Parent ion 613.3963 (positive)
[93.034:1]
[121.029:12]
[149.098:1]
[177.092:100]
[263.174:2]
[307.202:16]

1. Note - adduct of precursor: [2M+H]+
2. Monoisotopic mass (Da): 306.1943
3. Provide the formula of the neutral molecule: C17H26N2O3
4. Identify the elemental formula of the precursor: C34H53N4O6+
5. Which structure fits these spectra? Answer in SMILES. C1C(N(C)C)C(O)CN1C(=O)c1cccc(OCC(C)C)c1
6. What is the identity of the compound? (3S,4S)-4-(dimethylamino)-1-[3-(2-methylpropoxy)benzoyl]pyrrolidin-3-ol
7. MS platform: Bruker timsTOF Pro 2
8. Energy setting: 60 eV
9. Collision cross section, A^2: 247.7
